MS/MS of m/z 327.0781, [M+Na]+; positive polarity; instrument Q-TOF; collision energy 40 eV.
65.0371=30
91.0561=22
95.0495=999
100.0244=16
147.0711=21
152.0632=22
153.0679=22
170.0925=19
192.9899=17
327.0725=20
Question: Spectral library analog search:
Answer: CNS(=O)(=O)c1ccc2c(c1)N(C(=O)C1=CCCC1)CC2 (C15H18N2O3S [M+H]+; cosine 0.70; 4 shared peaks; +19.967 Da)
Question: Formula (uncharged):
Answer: C15H16N2O3S
Question: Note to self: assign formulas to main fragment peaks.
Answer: 95.0495 C6H7O+
Question: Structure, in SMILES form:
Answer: c1(C#N)ccccc1CS(=O)(=O)N(C)Cc1ccc(C)o1
